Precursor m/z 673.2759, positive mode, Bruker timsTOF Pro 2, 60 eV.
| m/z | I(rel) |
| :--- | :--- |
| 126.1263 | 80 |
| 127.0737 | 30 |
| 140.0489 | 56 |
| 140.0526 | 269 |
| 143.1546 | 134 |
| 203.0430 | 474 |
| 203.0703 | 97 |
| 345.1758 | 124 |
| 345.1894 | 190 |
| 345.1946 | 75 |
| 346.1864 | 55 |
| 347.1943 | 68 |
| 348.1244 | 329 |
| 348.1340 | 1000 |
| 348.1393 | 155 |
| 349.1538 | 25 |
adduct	[2M+Na]+
formula	C18H19N3O3
precursor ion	C36H38N6NaO6+
fragments	140.0489 C10H6N+
smiles	NC(=O)CC1CCN(C(=O)c2ncccc2Oc2ccccc2)C1
